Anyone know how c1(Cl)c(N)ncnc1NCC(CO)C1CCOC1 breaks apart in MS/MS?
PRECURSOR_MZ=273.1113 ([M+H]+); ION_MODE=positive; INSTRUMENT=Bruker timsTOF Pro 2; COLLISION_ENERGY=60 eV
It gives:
75.995 5
77.039 12 C6H5+
79.055 6 C6H7+
81.070 6 C6H9+
83.048 14 C5H7O+
95.049 5 C6H7O+
100.990 72
103.007 10
112.991 15 C4H2ClN2+
118.017 100
128.001 8 C4H3ClN3+
129.009 34
130.017 7 C4H5ClN3+
145.028 69
149.084 7
157.028 55
